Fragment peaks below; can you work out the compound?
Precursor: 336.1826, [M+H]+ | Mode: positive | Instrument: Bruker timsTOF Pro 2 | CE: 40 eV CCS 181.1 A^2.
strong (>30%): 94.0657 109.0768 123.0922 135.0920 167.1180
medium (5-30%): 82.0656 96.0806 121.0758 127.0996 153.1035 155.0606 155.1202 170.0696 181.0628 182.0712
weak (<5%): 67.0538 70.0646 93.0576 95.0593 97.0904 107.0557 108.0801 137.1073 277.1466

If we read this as [M+H]+, the neutral should be 336.1826 - 1.0073 = 335.1753 Da.
For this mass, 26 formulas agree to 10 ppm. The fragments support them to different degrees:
C16H22FN5O2 -1.3 ppm, 87%
C19H21N5O +2.1 ppm, 95%
C17H26N3O2P -2.8 ppm, 87%
C11H25N7O3S +4.1 ppm, 93%
C12H26N5O4P +9.2 ppm, 89%
Tied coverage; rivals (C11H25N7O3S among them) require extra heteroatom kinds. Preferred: C19H21N5O, +2.1 ppm, RDBE 12.
Fragments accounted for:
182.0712 C11H8N3+, loss of C8H14N2O
170.0696 C10H8N3+, loss of C9H14N2O
167.1180 C9H15N2O+, loss of C10H7N3
155.1202 C8H15N2O+, loss of C11H7N3
135.0920 C8H11N2+, loss of C11H11N3O
123.0922 C7H11N2+, loss of C12H11N3O
121.0758 C7H9N2+, loss of C12H13N3O
109.0768 C6H9N2+, loss of C13H13N3O
94.0657 C6H8N+, loss of C13H14N4O
Fragments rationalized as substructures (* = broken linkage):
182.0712 *CNc1cc(C#N)nc2ccccc12
170.0696 *Nc1cc(C#N)nc2ccccc12
167.1180 *Cc1c(C)nn(CCOC)c1C
155.1202 *c1c(C)nn(CCOC)c1C
Matched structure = 4-({[1-(2-methoxyethyl)-3,5-dimethyl-1H-pyrazol-4-yl]methyl}amino)quinoline-2-carbonitrile, C19H21N5O, COCCn1nc(C)c(CNc2cc(C#N)nc3ccccc23)c1C
